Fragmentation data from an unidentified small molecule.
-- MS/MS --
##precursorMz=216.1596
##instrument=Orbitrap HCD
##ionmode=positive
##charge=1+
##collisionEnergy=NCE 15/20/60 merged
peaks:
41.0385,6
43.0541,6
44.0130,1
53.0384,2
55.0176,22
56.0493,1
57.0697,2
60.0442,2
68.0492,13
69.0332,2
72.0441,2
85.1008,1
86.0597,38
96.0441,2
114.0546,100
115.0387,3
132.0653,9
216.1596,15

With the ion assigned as [M+H]+, the free molecule has mass 216.1596 - 1.0073 = 215.1523.
The 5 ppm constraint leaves C11H21NO3 alone (+0.8 ppm, RDBE 2).
The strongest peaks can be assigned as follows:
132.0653 C5H10NO3+, loss of C6H12
114.0546 C5H8NO2+, loss of C6H14O
86.0597 C4H8NO+, loss of C7H14O2
68.0492 C4H6N+, loss of C7H16O3
55.0176 C3H3O+, loss of C8H19NO2
43.0541 C3H7+, loss of C8H15NO3
41.0385 C3H5+, loss of C8H17NO3
Matched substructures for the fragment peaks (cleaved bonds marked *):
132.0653 *OC(=O)CCC(=O)CN
114.0546 *C(=O)CCC(=O)CN
86.0597 *CCC(=O)CN
Which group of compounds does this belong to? Amino acids, peptides, and analogues
Annotated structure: Hexaminolevulinate (C11H21NO3), C(CC(=O)CN)C(=O)OCCCCCC
